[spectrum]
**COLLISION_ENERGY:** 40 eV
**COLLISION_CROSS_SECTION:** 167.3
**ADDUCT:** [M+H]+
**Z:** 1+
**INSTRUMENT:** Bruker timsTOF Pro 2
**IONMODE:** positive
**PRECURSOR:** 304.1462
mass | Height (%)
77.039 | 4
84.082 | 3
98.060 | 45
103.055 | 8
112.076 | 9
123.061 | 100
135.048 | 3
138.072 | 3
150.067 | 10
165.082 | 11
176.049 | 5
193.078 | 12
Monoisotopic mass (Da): 303.1383. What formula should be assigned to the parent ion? C16H19FN3O2+. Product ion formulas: 193.078 C10H10FN2O+; 165.082 C9H10FN2+; 123.061 C8H8F+; 112.076 C6H10NO+; 98.060 C5H8NO+; 77.039 C6H5+. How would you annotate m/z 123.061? C8H8F+. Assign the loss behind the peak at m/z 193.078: C6H9NO. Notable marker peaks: 84.082 = tetrahydropyridinium (piperidine type), 77.039 = phenyl. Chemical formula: C16H18FN3O2. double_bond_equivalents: 9. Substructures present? lactam; benzene ring; aryl fluoride. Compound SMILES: o1nc(Cc2cccc(C)c2F)nc1C1(C)CCC(=O)NC1.
